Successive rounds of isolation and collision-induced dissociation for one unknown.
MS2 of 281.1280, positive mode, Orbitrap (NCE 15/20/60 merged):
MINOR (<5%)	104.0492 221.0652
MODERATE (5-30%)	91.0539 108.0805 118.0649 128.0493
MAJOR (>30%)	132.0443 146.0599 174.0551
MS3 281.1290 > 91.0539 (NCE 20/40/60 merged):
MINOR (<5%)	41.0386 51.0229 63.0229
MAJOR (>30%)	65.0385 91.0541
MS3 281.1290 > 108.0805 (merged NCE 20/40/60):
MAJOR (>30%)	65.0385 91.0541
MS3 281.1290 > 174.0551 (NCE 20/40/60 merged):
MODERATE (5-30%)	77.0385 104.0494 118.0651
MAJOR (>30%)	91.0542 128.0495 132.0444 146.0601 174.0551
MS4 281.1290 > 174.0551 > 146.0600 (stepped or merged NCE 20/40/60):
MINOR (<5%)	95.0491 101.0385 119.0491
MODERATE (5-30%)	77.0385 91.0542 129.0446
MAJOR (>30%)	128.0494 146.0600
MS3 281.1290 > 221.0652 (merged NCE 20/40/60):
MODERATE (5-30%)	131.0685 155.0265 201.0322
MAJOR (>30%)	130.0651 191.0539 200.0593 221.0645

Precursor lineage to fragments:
C17H17N2O2+ -(C10H10N2O2)-> C7H7+
C17H17N2O2+ -(C10H7NO2)-> C7H10N+
C17H17N2O2+ -(C7H9N)-> C10H8NO2+ -(CO)-> C9H8NO+
ADDUCT	[M+H]+
FORMULA	C17H16N2O2
SMILES	O=C(O)C(NCc1ccccc1)c1c[nH]c2ccccc12
